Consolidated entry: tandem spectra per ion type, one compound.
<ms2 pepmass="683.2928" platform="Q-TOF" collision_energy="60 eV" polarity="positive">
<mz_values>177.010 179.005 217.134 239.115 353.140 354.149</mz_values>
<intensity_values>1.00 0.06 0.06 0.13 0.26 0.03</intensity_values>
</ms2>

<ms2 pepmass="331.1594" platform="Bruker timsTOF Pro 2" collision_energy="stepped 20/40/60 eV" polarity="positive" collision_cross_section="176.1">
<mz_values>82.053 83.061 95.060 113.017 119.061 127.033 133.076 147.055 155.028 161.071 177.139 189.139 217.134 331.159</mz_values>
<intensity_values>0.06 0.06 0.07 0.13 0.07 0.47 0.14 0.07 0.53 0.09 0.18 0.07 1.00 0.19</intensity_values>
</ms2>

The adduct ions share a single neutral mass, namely 330.1518 from 683.2928 as [2M+Na]+; 330.1521 from 331.1594 as [M+H]+.
Q: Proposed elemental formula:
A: C17H22N4OS
Q: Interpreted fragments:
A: from the [2M+Na]+ precursor, 239.115 C13H16N2NaO+, 177.010 C6H6N2NaOS+
Q: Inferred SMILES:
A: Cn1ccnc1SCC(=O)Nc1ccccc1N1CCCCC1
